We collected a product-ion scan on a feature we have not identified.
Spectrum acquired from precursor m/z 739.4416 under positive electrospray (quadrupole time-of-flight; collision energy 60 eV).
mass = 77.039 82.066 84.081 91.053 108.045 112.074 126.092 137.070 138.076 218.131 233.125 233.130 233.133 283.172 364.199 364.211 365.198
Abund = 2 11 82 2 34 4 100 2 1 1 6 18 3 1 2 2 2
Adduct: [2M+H]+
Neutral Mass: 369.2165
Formula: C20H27N5O2
Rdbe: 10
Groups: amide; piperidine; alkyne
Smiles: C#CCCC1(CCNC(=O)c2ccc(C3CCCCN3C(C)=O)n2C)N=N1
Name: 5-(1-acetylpiperidin-2-yl)-N-{2-[3-(but-3-yn-1-yl)-3H-diazirin-3-yl]ethyl}-1-methyl-1H-pyrrole-2-carboxamide
